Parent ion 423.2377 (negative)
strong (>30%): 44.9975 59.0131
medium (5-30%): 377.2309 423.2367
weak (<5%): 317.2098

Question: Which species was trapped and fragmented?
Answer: [M+HCOO]-
Question: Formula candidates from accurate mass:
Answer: C23H35FOS (+0.6 ppm), C22H34O5 (-3.0 ppm), C18H30N6O3 (+4.1 ppm), C15H34N6O3S (-4.8 ppm); 13 CHNOPSFCl formulas within 5 ppm
Question: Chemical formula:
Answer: C22H34O5
Question: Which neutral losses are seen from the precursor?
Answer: CH2O2 (formic acid from the adduct) to 377.2309
Question: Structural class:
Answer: Terpene lactones
Question: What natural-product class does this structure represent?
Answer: Terpenoids / Diterpenoids / Labdane diterpenoids
Question: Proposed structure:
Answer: CC(=O)OC1CC(C)C(O)(CCC2=CC(=O)OC2)C2(C)CCCC(C)(C)C12
Question: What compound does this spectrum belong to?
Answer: vitexilactone
Question: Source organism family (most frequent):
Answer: Lamiaceae
Question: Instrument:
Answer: Orbitrap ID-X
Question: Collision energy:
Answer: NCE 15%
